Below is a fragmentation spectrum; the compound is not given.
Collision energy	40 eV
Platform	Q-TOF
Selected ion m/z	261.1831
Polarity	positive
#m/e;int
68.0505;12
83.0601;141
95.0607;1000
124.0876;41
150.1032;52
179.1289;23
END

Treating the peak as [M+H]+ leaves a neutral of 261.1831 - 1.0073 = 260.1758 Da.
Q: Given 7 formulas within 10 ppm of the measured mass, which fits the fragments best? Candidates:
C10H21FN6O -1.0 ppm, 94%
C13H20N6 +3.4 ppm, 100%
C12H24N2O4 +8.5 ppm, 17%
C10H24N6S -9.6 ppm, 94%
The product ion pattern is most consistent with C13H20N6 (mass error +3.4 ppm, RDBE 7).
Formulas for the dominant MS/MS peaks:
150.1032 C8H12N3+, loss of C5H9N3
124.0876 C6H10N3+, loss of C7H11N3
95.0607 C5H7N2+, loss of C8H14N4
83.0601 C4H7N2+, loss of C9H14N4
Candidate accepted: CCc1nc2n(n1)CC(NCc1cncn1C)CC2, C13H20N6.
